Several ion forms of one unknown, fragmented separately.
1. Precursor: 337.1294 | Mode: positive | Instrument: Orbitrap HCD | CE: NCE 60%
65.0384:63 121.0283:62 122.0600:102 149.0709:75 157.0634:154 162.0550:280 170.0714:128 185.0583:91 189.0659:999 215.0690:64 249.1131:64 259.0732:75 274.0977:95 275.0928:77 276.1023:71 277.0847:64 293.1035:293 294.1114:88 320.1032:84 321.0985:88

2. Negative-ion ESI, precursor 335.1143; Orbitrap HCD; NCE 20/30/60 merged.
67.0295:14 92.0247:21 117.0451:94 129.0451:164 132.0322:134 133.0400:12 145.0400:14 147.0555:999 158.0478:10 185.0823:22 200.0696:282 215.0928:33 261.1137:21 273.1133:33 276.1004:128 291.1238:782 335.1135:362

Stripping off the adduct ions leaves 336.1221 from 337.1294 as [M+H]+; 336.1216 from 335.1143 as [M-H]-.
1. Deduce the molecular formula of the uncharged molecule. C18H16N4O3
2. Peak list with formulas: from the [M-H]- precursor, 291.1238 C17H15N4O-; 273.1133 C17H13N4-; 215.0928 C11H11N4O-; 200.0696 C10H8N4O-
3. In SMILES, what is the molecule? c1cnc(Nc2ccc(OC)cc2)nc1Nc1cccc(C(=O)O)c1
